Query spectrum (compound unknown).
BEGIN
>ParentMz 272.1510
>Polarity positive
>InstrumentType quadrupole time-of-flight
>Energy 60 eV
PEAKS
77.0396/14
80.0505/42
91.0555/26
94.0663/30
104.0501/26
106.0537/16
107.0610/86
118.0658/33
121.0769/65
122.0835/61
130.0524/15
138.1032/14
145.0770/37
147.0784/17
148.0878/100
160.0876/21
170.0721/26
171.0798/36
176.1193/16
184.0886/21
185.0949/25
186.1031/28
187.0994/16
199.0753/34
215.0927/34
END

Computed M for [M+H]+: 272.1510 - 1.0073 = 271.1437
Exam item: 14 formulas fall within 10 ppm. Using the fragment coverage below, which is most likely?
C6H19ClFN9 +0.5 ppm, 51%
C14H17N5O +1.5 ppm, 100%
C11H18FN5O2 -2.7 ppm, 69%
C12H22N3O2P -4.6 ppm, 69%
C13H22ClN3O -5.2 ppm, 44%
Formula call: C14H17N5O | +1.5 ppm | RDBE 9
Candidate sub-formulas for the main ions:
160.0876 C9H10N3+, loss of C5H8N2O
148.0878 C8H10N3+, loss of C6H8N2O
145.0770 C9H9N2+, loss of C5H9N3O
122.0835 C7H10N2+, loss of C7H8N3O
121.0769 C7H9N2+, loss of C7H9N3O
107.0610 C6H7N2+, loss of C8H11N3O
104.0501 C7H6N+, loss of C7H12N4O
Product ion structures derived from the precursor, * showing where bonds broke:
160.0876 *CN(C*)c1nc(C)nc(C)c1C
122.0835 *c1nc(C)nc(C)c1C
121.0769 *c1nc(C)nc(C)c1C
Name: 2-methyl-6-(2,5,6-trimethylpyrimidin-4-yl)-5H,6H,7H-pyrrolo[3,4-d]pyrimidin-4-ol; Formula: C14H17N5O; SMILES: Oc1nc(C)nc2c1CN(c1nc(C)nc(C)c1C)C2
